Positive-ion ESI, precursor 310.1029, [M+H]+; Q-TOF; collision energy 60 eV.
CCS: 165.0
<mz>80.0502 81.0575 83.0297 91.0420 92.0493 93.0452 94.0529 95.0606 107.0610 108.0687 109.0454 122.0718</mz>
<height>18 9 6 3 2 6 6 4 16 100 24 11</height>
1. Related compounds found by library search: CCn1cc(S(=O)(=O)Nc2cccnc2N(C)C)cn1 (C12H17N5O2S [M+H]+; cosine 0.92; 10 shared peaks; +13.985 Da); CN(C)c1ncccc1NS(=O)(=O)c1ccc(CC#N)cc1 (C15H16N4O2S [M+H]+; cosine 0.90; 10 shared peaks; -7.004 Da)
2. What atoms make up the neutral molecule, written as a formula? C14H16FN3O2S
3. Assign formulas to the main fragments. 122.0718 C6H8N3+; 109.0454 C7H6F+; 108.0687 C6H8N2+; 94.0529 C5H6N2+; 93.0452 C5H5N2+
4. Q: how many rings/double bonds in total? 8
5. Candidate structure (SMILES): CN(C)c1ncccc1NS(=O)(=O)Cc1ccccc1F
